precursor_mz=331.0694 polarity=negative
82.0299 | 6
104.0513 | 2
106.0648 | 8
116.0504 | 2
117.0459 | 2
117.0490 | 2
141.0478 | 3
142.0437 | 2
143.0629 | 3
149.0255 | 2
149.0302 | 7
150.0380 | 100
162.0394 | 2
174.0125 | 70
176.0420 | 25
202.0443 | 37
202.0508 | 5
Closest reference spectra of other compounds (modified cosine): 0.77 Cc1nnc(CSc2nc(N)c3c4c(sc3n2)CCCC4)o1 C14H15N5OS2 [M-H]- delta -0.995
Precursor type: [M-H]-
Possible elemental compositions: C15H16N4OS2 (+0.4 ppm), C23H9FN2 (+5.1 ppm), C13H7F3N8 (+6.3 ppm), C9H18F2N4O3S2 (-6.5 ppm), C13H16O10 (+7.0 ppm); 89 CHNOPSFCl formulas within 10 ppm
Neutral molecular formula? C15H16N4OS2
Please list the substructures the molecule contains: thioether; thiophene; pyrimidine
SMILES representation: Cc1cc(CSc2nc(N)c3c4c(sc3n2)CCCC4)no1
MS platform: Bruker timsTOF Pro 2
Collision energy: 60 eV
Collision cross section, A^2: 180.5
